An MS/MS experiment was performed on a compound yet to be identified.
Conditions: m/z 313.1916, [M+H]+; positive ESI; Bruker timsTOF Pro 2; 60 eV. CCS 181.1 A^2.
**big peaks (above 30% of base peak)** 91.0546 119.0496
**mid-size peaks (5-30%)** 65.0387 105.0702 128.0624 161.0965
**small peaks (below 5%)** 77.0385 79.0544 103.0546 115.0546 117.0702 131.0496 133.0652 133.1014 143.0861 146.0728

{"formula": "C19H24N2O2", "groups": "secondary amine, benzene ring", "smiles": "CC1(C)Cc2cccc(CNCc3noc4c3CCCC4)c2O1"}
